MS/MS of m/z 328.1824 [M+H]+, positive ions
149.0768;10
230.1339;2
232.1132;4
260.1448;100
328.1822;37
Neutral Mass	327.1747
Candidate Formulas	C10H25N5O7 (-0.8 ppm), C19H22FN3O (+1.3 ppm), C22H21N3 (+4.8 ppm); 29 CHNOPSFCl formulas within 10 ppm
Formula	C19H22FN3O
Smiles	n1(CC2CCCN2C(=O)C2(c3cccc(F)c3)CCC2)cccn1
Instrument	Bruker timsTOF Pro 2
Collision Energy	20 eV
Ccs	176.6
